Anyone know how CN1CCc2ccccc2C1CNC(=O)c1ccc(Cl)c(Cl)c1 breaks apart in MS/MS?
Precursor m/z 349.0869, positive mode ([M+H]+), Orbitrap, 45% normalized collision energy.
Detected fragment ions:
44.0493	9	C2H6N+
117.0696	7	C9H9+
129.0696	5	C10H9+
131.0853	8	C10H11+
145.0884	8	C10H11N+
146.0961	80	C10H12N+
160.1118	100	C11H14N+
172.9555	28	C7H3Cl2O+
349.0870	2	C18H19Cl2N2O+
